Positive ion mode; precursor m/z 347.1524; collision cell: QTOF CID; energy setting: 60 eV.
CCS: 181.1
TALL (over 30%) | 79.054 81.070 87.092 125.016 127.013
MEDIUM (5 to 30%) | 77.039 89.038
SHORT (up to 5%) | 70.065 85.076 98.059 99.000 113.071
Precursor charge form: [M+H]+. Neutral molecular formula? C19H23ClN2O2. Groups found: amide; benzene ring; piperazine; aryl chloride. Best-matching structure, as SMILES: O=C(Cc1ccc(Cl)cc1)N1CCN(C(=O)C2CC=CCC2)CC1. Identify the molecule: 2-(4-chlorophenyl)-1-[4-(cyclohex-3-ene-1-carbonyl)piperazin-1-yl]ethan-1-one.
